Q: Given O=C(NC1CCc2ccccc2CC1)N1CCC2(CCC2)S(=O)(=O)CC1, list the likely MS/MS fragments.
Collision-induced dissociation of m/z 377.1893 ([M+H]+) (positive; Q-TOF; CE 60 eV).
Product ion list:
m/z 104.017 / 100 <C3H6NOS+>, 122.027 / 78 <C3H8NO2S+>, 82.066 / 37 <C5H8N+>, 117.070 / 17 <C9H9+>, 145.102 / 15 <C11H13+>, 96.081 / 14 <C6H10N+>, 97.089 / 13 <C6H11N+>, 91.055 / 11 <C7H7+>
Ion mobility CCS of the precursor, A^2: 185.9
